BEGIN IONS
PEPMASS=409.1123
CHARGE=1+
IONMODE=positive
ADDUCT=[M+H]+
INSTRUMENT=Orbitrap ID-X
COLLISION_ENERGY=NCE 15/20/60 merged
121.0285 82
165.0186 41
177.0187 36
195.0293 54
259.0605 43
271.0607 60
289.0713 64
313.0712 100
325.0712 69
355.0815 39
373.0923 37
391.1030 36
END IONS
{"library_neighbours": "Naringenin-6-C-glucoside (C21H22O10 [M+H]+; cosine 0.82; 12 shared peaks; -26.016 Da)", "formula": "C19H20O10", "rdbe": "10", "class": "Carbohydrates and carbohydrate conjugates", "name": "Iriflophenone 3-C-glucoside", "smiles": "Oc1cc(O)c(C2OC(CO)C(O)C(O)C2O)c(O)c1C(=O)c1ccc(O)cc1", "reported_from": "Aquilaria sinensis"}
